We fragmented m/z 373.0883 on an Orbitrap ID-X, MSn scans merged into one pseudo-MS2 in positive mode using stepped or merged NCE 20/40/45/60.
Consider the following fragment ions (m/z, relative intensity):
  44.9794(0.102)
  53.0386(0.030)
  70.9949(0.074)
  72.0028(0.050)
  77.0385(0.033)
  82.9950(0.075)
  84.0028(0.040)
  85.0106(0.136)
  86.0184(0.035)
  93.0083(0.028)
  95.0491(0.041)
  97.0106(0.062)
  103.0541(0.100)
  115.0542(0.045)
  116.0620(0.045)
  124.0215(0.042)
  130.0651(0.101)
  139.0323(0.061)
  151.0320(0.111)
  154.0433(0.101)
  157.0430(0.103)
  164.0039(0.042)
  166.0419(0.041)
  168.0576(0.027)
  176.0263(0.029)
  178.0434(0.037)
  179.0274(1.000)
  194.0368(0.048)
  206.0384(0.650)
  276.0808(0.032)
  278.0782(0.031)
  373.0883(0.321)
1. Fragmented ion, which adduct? [M+H]+
2. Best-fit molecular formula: C18H17ClN4OS
3. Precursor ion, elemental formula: C18H18ClN4OS+
4. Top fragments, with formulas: 206.0384 C9H8N3OS+, 130.0651 C9H8N+, 103.0541 C8H7+
5. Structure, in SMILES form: c1(Cl)cccc2c1CCN(C(=O)c1cnn(-c3nc(CC)cs3)c1)C2
